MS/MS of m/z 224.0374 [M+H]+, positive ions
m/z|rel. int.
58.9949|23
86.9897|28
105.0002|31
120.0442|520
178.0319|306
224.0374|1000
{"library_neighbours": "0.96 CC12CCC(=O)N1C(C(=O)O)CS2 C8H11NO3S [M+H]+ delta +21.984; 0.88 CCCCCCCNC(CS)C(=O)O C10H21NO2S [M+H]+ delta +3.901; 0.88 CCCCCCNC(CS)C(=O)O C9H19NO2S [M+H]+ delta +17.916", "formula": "C10H9NO3S", "fragments": "178.0319 C9H8NOS+; 120.0442 C7H6NO+; 105.0002 C3H5O2S+", "np_class": "Alkaloids; Serine alkaloids; Thiazole alkaloids", "groups": "carboxylic acid, phenol, thioether, benzene ring", "smiles": "C1(c2ccccc2O)=NC(C(=O)O)CS1", "name": "Dihydroaeruginoic acid", "instrument": "Orbitrap ID-X", "collision_energy": "20% (normalized)"}
